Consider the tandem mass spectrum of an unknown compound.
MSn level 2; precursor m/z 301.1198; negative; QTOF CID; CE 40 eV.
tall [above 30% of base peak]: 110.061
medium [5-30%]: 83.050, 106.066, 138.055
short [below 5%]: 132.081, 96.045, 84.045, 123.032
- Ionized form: [M-H]-
- Elemental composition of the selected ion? C16H17N2O4-
- State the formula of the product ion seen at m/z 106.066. C7H8N-
- Give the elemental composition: C16H18N2O4
- Annotated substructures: carboxylic acid; amide; lactam; benzene ring
- Proposed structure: C1CC(NC(=O)C2CC2C(=O)O)C(=O)N1c1ccc(C)cc1
